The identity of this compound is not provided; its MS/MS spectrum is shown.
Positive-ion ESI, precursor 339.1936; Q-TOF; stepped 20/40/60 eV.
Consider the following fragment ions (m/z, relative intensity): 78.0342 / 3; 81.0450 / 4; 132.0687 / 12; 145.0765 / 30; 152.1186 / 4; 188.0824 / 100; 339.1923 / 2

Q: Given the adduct [M+H]+, what is the neutral mass? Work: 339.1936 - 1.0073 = 338.1863 Da.
Formula: C18H22N6O, +2.4 ppm, RDBE 11 (one of 35 candidates at 10 ppm).
Consistent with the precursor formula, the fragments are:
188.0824 C10H10N3O+, loss of C8H13N3
152.1186 C8H14N3+, loss of C10H9N3O
145.0765 C9H9N2+, loss of C9H14N4O
132.0687 C8H8N2+, loss of C10H15N4O
81.0450 C4H5N2+, loss of C14H18N4O
Parts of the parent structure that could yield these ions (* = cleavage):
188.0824 *C(=O)NCCc1cn2ccccc2n1
152.1186 *N1CCCCC1c1cn[nH]c1
145.0765 *CCc1cn2ccccc2n1
132.0687 *Cc1cn2ccccc2n1
The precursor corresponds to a C18H22N6O species with structure O=C(NCCc1cn2ccccc2n1)N1CCCCC1c1cn[nH]c1.
